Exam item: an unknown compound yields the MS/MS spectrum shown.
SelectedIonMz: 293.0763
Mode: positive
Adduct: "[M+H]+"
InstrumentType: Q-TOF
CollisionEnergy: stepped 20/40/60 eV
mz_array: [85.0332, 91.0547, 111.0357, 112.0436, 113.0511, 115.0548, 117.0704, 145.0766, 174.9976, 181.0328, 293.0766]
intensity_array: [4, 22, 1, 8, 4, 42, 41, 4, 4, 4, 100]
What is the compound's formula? C14H13FN2O2S. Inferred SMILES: O=S(=O)(Nc1ccncc1F)c1ccc2c(c1)CCC2.
